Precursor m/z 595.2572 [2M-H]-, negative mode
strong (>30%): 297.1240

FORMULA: C17H18N2O3
RDBE: 10
INSTRUMENT: Bruker timsTOF Pro 2
COLLISION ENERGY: 20 eV
CCS: 227.3
